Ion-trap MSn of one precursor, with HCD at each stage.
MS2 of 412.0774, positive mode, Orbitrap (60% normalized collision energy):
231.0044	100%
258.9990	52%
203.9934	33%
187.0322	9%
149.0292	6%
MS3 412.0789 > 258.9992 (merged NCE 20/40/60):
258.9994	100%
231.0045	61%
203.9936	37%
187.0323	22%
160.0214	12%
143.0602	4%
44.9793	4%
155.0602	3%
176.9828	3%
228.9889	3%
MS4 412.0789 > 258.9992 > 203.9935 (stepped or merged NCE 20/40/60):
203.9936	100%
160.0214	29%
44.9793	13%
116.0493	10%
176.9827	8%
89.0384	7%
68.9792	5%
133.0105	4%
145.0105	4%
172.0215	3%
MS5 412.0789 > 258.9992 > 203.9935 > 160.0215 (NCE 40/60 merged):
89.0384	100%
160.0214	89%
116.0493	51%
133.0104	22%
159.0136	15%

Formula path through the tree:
C20H18N3O3S2+ -(C8H11NO2)-> C12H7N2OS2+ -(C2HNO)-> C10H6NS2+ -(CS)-> C9H6NS+
ADDUCT: [M+H]+
FORMULA: C20H17N3O3S2
SMILES: COc1ccc(OC)c(NC(=O)c2sc3nc(-c4cccs4)ccc3c2N)c1
